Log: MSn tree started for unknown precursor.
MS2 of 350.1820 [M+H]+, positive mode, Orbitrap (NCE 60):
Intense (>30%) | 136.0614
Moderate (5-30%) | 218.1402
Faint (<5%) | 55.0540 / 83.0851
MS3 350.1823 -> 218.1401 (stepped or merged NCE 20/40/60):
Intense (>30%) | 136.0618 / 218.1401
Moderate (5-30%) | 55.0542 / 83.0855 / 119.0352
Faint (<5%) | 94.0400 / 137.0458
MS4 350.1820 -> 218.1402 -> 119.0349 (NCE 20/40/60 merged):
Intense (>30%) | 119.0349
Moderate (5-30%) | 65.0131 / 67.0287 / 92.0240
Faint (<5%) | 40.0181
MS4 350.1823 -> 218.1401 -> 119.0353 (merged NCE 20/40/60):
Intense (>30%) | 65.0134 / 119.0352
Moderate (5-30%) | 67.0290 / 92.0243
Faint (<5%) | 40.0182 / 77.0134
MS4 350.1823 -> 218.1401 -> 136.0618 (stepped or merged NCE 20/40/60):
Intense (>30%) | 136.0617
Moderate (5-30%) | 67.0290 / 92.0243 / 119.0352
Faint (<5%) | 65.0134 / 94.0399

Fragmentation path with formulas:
C16H24N5O4+ -(C5H8O4)-> C11H16N5+ -(C6H13N)-> C5H3N4+
C16H24N5O4+ -(C5H8O4)-> C11H16N5+ -(C6H13N)-> C5H3N4+
C16H24N5O4+ -(C5H8O4)-> C11H16N5+ -(C6H10)-> C5H6N5+
Question: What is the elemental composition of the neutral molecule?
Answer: C16H23N5O4
Question: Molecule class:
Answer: Nucleosides, nucleotides, and analogues / Purine nucleosides
Question: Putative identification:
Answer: N6-Cyclohexyladenosine
Question: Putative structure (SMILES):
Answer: OCC1OC(n2cnc3c(NC4CCCCC4)ncnc32)C(O)C1O
